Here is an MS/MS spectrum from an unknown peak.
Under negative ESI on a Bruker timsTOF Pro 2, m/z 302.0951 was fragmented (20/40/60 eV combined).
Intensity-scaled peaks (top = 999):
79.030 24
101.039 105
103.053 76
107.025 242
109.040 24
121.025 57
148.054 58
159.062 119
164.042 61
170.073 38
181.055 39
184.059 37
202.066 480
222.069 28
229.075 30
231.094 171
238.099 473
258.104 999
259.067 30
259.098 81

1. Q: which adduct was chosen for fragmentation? [M-H]-
2. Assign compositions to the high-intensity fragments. 259.098 C13H13N3O3-; 238.099 C14H12N3O-; 181.055 C9H8FNO2-; 107.025 C5H3N2O-; 101.039 C8H5-
3. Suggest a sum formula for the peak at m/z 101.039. C8H5-
4. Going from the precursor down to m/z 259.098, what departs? C2F
5. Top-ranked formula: C15H14FN3O3
6. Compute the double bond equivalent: 10
7. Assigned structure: Cn1cc(C(=O)N2CCc3cc(F)c(C(=O)O)cc3C2)cn1
